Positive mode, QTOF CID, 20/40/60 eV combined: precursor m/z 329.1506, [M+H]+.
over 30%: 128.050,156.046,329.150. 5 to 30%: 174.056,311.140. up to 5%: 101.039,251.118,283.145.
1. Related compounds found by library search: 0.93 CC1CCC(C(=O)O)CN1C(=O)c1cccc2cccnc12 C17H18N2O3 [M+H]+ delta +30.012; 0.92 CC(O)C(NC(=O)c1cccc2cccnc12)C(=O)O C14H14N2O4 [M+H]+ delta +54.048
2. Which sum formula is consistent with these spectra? C18H20N2O4
3. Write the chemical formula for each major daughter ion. 311.140 C18H19N2O3+, 283.145 C17H19N2O2+, 156.046 C10H6NO+, 128.050 C9H6N+
4. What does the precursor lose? H2O (water) to 311.140, CH2O2 (formic acid (or H2O + CO)) to 283.145
5. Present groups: carboxylic acid, amide, methoxy, benzene ring, pyridine, piperidine
6. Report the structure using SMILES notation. COCC1(C(=O)O)CCCN(C(=O)c2cccc3cccnc23)C1
